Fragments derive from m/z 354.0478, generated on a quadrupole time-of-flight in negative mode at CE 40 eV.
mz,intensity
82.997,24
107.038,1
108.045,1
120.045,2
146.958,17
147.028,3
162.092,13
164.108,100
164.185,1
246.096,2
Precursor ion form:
[M-H]-
Identify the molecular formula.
C15H17NO5S2
SMILES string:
c1sc(S(=O)(=O)N(CC(C)C)c2cccc(O)c2)cc1C(=O)O
